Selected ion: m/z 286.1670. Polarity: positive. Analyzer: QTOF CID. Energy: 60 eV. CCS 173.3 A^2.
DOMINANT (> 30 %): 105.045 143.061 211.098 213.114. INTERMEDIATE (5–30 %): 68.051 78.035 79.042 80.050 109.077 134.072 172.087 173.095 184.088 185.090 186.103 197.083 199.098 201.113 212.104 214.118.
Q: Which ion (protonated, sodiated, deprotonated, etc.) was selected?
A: [M+H]+
Q: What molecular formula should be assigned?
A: C15H19N5O
Q: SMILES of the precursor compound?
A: CNC(=O)CCNc1nc(-c2ccncc2)nc(C)c1C
